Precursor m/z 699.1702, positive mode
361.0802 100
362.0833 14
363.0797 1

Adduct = [2M+Na]+
Formula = C16H16F2N2O2S
Instrument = Bruker timsTOF Pro 2
Collision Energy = 20 eV
Ccs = 245.7
